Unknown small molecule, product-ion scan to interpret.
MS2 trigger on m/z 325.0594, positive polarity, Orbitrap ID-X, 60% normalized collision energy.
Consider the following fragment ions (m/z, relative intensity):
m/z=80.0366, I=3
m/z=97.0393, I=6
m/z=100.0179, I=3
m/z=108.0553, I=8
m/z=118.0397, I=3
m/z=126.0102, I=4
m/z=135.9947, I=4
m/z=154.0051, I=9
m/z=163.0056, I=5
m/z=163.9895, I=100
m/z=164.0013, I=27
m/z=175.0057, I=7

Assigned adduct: [M+H]+. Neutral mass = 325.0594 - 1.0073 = 324.0521 Da.
Taking C15H9ClN6O from the 49 candidates at 5 ppm (-1.6 ppm error, RDBE 14).
Going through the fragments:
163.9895 C8H3ClNO+, loss of C7H7N5
163.0056 C8H4ClN2+, loss of C7H6N4O
154.0051 C7H5ClNO+, loss of C8H5N5
135.9947 C7H3ClN+, loss of C8H7N5O
126.0102 C6H5ClN+, loss of C9H5N5O
Q: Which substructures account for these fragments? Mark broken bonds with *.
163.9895 *C(=O)c1cc(C#N)ccc1Cl
154.0051 *NC(=O)c1cc(*)ccc1Cl
135.9947 *c1cc(C#N)ccc1Cl
The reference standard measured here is 2-chloro-5-cyano-N-[1-(pyrimidin-2-yl)-1H-pyrazol-4-yl]benzamide, C15H9ClN6O, N#Cc1ccc(Cl)c(C(=O)Nc2cnn(-c3ncccn3)c2)c1.
